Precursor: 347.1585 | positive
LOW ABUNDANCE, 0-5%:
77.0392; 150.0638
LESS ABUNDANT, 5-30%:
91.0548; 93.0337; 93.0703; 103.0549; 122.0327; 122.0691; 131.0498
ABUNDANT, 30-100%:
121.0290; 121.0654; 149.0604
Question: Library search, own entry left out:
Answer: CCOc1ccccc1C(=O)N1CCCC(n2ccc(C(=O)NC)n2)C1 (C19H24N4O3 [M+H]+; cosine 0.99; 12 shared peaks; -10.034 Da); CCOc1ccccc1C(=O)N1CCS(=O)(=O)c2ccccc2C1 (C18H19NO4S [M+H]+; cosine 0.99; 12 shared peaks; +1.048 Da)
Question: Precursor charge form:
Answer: [M+H]+
Question: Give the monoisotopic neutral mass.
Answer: 346.1504
Question: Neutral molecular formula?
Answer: C16H21F3N2O3
Question: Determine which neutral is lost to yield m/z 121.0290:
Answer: C9H17F3N2O
Question: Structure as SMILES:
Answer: CCOc1ccccc1C(=O)N1CCN(CC(O)C(F)(F)F)CC1
Question: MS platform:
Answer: Bruker timsTOF Pro 2
Question: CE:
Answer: 40 eV
Question: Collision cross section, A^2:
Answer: 177.2
